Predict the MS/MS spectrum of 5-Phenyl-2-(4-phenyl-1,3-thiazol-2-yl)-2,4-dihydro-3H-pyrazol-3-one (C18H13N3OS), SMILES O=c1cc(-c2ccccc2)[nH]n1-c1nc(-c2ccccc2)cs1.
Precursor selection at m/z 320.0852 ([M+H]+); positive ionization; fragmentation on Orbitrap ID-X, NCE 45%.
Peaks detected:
**abundant, above 30% of base peak** 103.054, 104.049, 146.060, 162.037, 189.048, 203.027
**less abundant, 5-30%** 116.049, 134.018, 135.026, 144.044, 148.022, 158.071, 175.033, 177.048, 259.110, 320.085
